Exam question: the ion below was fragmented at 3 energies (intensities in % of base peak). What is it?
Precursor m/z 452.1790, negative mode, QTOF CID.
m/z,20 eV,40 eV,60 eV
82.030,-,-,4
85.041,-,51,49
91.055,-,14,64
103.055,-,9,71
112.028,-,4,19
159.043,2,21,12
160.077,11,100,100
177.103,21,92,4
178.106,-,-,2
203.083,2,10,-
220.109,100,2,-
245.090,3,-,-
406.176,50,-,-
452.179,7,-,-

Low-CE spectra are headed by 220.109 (C11H14N3O2-); high-CE spectra are headed by 160.077 (C10H10NO-).
- By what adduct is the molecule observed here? [M+HCOO]-
- List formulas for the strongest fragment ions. 406.176 C21H23F3N3O2-; 220.109 C11H14N3O2-; 177.103 C10H13N2O-; 160.077 C10H10NO-; 159.043 C8H6F3-; 112.028 C4H4N2O2-; 103.055 C8H7-; 91.055 C7H7-
- Chemical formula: C21H24F3N3O2
- Name: N-methyl-3-phenyl-2-[({1-[4-(trifluoromethyl)phenyl]propan-2-yl}carbamoyl)amino]propanamide
- Structural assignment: CNC(=O)C(Cc1ccccc1)NC(=O)NC(C)Cc1ccc(C(F)(F)F)cc1
